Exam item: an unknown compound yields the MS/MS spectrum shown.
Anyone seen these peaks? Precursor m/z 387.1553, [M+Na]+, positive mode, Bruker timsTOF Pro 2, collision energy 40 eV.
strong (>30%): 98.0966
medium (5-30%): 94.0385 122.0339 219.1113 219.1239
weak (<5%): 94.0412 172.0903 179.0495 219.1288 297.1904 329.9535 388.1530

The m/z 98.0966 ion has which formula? C6H12N+. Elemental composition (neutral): C19H20N6O2. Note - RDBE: 13. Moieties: amide; aniline nitrogen; benzene ring. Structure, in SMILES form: c1(-c2ccccc2)nc(C2CCCCCN2C(=O)c2nccnc2N)no1.
